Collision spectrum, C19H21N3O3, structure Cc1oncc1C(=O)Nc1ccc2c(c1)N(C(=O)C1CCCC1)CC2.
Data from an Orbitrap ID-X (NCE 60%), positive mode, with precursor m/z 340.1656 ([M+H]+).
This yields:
high | 69.0695	135.0913	136.0753
mid | 84.0440	110.0232	118.0647	133.0756	244.1080
